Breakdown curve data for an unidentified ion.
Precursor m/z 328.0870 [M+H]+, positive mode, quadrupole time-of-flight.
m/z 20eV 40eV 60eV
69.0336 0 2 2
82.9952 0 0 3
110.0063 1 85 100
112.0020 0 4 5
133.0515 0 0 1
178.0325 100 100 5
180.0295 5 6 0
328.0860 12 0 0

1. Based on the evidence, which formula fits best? C15H13N5O2S
2. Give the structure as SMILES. Cc1oc(-c2ccsc2)nc1Cn1cnc2c(cnn2C)c1=O
3. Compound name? 1-methyl-5-{[5-methyl-2-(thiophen-3-yl)-1,3-oxazol-4-yl]methyl}-1H,4H,5H-pyrazolo[3,4-d]pyrimidin-4-one
